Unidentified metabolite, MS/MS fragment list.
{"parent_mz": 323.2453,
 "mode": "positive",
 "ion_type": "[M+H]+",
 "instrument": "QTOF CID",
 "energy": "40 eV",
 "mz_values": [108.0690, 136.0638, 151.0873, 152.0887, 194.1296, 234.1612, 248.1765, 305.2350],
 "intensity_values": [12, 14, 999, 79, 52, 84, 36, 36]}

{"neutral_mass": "322.2369", "precursor_ion": "C17H31N4O2+", "fragments": "305.2350 C17H29N4O+; 248.1765 C14H22N3O+; 234.1612 C13H20N3O+; 194.1296 C10H16N3O+; 151.0873 C8H11N2O+", "neutral_losses": "H2O (water) to 305.2350", "formula": "C17H30N4O2", "rdbe": "5", "groups": "amide, alcohol, tertiary amine, piperazine, pyrazole", "smiles": "CC(C)c1cc(C(=O)N2CCN(CC(C)(C)O)CC2C)n(C)n1"}
